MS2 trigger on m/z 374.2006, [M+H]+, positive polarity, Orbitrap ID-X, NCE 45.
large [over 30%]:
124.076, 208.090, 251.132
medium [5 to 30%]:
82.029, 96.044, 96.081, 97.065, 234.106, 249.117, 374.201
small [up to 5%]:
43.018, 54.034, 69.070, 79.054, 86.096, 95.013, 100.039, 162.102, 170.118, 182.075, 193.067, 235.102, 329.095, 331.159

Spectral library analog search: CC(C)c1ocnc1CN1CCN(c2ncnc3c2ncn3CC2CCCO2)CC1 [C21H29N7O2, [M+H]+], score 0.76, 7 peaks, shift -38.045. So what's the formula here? C19H27N5OS. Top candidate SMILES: CSc1nc(C2CC2)cc(N2CCN(Cc3ncoc3C(C)C)CC2)n1.
